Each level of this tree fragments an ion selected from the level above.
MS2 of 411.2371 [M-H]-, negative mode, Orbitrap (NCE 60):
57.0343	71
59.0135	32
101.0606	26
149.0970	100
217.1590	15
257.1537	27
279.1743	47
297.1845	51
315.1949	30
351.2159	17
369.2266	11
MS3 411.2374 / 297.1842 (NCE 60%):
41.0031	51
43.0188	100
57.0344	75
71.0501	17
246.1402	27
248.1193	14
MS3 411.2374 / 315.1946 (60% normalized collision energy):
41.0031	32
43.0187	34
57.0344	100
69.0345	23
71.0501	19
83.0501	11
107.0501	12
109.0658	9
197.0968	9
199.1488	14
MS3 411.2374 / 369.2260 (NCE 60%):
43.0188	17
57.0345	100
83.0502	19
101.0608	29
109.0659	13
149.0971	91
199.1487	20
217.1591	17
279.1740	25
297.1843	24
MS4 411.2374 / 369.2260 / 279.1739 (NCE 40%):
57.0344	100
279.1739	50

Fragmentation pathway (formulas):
C22H35O7-, minus C2H10O5 gives C20H25O2-
C22H35O7-, minus C2H8O4 gives C20H27O3-
C22H35O7-, minus C2H2O gives C20H33O6-
{"formula": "C22H36O7", "name": "Grayanotoxin i", "smiles": "CC(=O)OC1C2CCC3C(C)(O)C4CC(O)C(C)(C)C4(O)C(O)CC13CC2(C)O"}
